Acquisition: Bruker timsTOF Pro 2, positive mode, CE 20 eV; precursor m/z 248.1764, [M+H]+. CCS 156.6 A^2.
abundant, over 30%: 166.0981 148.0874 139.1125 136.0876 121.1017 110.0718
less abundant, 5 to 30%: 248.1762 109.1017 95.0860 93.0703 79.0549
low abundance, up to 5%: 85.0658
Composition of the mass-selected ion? C14H22N3O+
Give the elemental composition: C14H21N3O
Does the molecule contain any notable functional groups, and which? aniline nitrogen, pyrimidine
Common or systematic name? 4-methyl-N-{6-oxaspiro[4.5]decan-9-yl}pyrimidin-2-amine
Connectivity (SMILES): Cc1ccnc(NC2CCOC3(CCCC3)C2)n1
